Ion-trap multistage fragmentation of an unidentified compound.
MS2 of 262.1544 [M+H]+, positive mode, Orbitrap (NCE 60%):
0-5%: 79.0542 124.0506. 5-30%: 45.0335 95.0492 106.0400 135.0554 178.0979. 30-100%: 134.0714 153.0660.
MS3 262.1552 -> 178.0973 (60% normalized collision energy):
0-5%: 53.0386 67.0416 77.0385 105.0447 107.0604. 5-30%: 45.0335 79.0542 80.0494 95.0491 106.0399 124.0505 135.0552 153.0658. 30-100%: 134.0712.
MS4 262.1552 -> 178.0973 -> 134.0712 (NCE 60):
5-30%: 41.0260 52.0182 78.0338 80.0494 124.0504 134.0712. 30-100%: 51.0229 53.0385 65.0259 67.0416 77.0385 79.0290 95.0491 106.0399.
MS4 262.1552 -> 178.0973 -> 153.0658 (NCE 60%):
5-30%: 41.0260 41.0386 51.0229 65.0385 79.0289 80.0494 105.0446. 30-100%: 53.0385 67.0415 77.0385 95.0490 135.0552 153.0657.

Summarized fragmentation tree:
C14H20N3O2+ -(C5H8O)-> C9H12N3O+ -(C2H4O)-> C7H8N3+
{"formula": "C14H19N3O2", "smiles": "O=C(c1n[nH]c2c1CCC2)N1CCOCC1C1CC1"}
